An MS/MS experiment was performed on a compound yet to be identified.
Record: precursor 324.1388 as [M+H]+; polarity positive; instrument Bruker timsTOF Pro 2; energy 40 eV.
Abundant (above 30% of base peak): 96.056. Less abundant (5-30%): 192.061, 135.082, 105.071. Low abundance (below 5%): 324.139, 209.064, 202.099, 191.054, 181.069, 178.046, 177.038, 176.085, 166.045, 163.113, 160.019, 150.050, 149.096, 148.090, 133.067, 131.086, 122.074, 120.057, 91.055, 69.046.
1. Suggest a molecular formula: C15H21N3O3S
2. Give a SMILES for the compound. COc1cc(C(C)C)c(S(=O)(=O)Nc2cnn(C)c2)cc1C
